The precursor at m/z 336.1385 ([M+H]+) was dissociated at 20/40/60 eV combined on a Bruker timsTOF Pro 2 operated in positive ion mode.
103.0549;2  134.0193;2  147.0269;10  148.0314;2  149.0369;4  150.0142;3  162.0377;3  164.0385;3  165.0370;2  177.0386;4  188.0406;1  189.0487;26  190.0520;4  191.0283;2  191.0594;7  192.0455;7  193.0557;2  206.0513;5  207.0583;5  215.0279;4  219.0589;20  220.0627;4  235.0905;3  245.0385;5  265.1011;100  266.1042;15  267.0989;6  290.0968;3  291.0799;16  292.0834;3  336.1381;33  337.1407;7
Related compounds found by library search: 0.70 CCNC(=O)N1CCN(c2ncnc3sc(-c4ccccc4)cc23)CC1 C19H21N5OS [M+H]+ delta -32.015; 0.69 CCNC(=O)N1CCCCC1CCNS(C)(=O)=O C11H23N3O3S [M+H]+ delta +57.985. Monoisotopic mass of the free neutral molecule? 335.1304. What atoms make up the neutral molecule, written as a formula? C16H21N3O3S. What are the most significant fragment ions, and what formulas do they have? 291.0799 C14H15N2O3S+, 265.1011 C13H17N2O2S+, 245.0385 C12H9N2O2S+, 219.0589 C11H11N2OS+, 215.0279 C11H7N2OS+, 207.0583 C10H11N2OS+, 206.0513 C10H10N2OS+, 189.0487 C10H9N2S+. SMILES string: CCNC(=O)Nc1nc(-c2ccc(OC)c(COCC)c2)cs1.
